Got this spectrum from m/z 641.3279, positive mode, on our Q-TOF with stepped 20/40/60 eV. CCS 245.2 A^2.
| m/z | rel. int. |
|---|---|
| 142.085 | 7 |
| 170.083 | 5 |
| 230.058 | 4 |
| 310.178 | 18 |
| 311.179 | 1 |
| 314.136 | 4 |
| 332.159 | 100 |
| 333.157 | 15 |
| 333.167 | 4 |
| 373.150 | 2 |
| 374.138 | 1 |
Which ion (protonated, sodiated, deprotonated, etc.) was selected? [2M+Na]+
Molecular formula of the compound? C15H23N3O4
Annotated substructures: amide; lactam; alcohol
Give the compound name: 2-(3-hydroxy-2-oxoazepan-1-yl)-N-[(2-propyl-1,3-oxazol-5-yl)methyl]acetamide
SMILES: CCCc1ncc(CNC(=O)CN2CCCCC(O)C2=O)o1
